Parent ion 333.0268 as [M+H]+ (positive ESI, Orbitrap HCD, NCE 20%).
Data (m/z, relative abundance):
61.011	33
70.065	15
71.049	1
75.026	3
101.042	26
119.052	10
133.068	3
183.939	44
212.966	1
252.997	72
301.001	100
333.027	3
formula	C12H17BrN2O2S
groups	amide; methoxy; thioether; pyridine; aryl bromide
smiles	COC(CCSC)CNC(=O)c1cncc(Br)c1
